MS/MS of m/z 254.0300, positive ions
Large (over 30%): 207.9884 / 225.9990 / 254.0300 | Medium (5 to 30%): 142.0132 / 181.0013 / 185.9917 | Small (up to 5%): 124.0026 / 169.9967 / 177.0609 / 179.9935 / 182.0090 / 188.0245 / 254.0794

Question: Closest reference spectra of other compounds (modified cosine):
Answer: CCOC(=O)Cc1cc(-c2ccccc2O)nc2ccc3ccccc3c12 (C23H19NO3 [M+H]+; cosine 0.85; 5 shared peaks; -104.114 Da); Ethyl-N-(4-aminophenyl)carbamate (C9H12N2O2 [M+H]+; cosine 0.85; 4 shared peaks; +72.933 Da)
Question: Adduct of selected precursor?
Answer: [M+H]+
Question: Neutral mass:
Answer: 253.0231
Question: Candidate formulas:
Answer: C7H7F3N3O2P (-0.3 ppm), C11H11NO2S2 (-1.6 ppm), C7H8FNO8 (-2.7 ppm), C11H6ClF2N3 (+3.5 ppm), C10H11Cl2F2N (-3.7 ppm); 13 CHNOPSFCl formulas within 5 ppm
Question: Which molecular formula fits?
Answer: C11H11NO2S2
Question: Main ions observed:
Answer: 225.9990 C9H8NO2S2+, 207.9884 C9H6NOS2+, 182.0090 C8H8NS2+, 181.0013 C8H7NS2+
Question: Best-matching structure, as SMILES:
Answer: CCOC(=O)c1c(-c2cccs2)csc1N
Question: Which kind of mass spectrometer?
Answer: Orbitrap ID-X
Question: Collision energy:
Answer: NCE 20%
